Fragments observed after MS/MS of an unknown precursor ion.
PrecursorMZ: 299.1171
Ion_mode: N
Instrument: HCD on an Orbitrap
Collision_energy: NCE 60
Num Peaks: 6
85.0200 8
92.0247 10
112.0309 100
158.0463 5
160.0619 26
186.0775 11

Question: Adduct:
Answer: [M-H]-
Question: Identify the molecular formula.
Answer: C13H13FN8
Question: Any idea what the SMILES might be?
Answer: Fc1cnc(N2CCN(c3ncnc4nc[nH]c34)CC2)nc1
